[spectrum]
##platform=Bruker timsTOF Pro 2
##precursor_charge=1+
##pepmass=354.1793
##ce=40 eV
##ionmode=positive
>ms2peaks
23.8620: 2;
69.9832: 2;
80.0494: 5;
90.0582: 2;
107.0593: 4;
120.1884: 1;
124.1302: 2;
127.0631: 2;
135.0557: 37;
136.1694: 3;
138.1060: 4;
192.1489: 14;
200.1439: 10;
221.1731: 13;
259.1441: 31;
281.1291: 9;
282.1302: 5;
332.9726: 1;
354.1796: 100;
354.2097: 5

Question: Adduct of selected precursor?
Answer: [M+Na]+
Question: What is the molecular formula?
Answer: C18H25N3O3
Question: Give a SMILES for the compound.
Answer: CNC(=O)CC1(O)CCCN(C(=O)c2ccc(C)nc2C2CC2)C1
